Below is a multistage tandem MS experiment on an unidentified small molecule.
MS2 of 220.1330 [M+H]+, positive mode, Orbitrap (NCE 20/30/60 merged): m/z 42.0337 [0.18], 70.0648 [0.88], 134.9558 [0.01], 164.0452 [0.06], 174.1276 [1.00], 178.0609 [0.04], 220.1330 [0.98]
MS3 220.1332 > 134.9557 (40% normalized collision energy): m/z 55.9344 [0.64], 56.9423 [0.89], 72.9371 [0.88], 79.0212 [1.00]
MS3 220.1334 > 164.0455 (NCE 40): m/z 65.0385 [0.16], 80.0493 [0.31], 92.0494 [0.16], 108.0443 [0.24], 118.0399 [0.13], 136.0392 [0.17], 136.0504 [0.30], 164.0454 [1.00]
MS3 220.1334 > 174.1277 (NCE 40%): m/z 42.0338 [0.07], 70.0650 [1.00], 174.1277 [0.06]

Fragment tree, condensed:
C13H18NO2+ -(CH2O2)-> C12H16N+
formula	C13H17NO2
smiles	CN1CCC(c2ccccc2)CC1C(=O)O
